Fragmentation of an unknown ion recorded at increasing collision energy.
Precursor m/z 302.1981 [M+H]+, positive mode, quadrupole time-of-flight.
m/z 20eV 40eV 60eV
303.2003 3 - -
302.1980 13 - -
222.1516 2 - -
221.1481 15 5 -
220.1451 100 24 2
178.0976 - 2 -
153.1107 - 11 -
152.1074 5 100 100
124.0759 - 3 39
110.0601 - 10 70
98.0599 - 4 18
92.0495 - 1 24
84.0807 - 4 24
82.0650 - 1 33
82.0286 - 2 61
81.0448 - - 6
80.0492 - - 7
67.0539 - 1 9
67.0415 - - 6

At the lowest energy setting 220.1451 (C12H18N3O+) is the base peak; at the highest, 152.1074 (C9H14NO+) is.
- Peak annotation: 220.1451 C12H18N3O+; 152.1074 C9H14NO+; 124.0759 C7H10NO+; 110.0601 C6H8NO+; 98.0599 C5H8NO+; 92.0495 C6H6N+; 84.0807 C5H10N+; 82.0650 C5H8N+
- What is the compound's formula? C16H23N5O
- Top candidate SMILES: c1cn(CCCC(=O)N2CCCC(n3cccn3)C2)c(C)n1
